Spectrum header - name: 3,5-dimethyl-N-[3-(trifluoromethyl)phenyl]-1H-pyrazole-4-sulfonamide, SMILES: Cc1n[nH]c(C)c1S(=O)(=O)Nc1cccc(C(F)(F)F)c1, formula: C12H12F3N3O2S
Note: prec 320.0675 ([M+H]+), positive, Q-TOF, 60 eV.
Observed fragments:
68.050|3%
81.045|16% <C4H5N2+>
95.061|88% <C5H7N2+>
96.068|100% <C5H8N2+>
111.048|13%
113.019|3%
114.028|15%
120.025|3% <C7H3FN+>
140.031|4%
141.038|5%
142.047|12% <C7H6F2N+>
160.037|4% <C7H5F3N+>
161.045|34%
